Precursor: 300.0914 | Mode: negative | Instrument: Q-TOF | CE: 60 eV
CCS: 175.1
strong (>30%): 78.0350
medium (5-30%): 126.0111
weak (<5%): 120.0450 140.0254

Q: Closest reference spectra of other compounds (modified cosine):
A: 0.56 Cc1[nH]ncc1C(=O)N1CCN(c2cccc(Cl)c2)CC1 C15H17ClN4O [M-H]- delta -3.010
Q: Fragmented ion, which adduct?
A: [M-H]-
Q: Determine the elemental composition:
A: C16H16ClN3O
Q: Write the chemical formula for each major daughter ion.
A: 126.0111 C6H5ClN-; 120.0450 C7H6NO-; 78.0350 C5H4N-
Q: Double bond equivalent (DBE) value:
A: 10
Q: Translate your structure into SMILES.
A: O=C(NC1CCN(c2ccc(Cl)cc2)C1)c1ccncc1
